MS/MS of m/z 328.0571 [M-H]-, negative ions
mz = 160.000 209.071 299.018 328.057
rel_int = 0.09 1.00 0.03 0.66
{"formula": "C16H15N3OS2", "fragments": "160.000 C4H6N3S2-", "groups": "amide, thioether, benzene ring", "smiles": "CCSc1nnc(NC(=O)Cc2cccc3ccccc23)s1", "instrument": "Orbitrap ID-X", "collision_energy": "NCE 20"}
